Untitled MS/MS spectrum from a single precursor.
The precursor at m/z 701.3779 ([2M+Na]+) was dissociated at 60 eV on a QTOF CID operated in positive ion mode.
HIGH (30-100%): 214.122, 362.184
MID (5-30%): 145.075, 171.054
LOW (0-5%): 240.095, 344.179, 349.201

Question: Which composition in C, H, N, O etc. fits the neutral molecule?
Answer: C20H25N3O2
Question: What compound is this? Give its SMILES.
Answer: Cc1cccnc1CNC(=O)N(CCO)C1CCCc2ccccc21
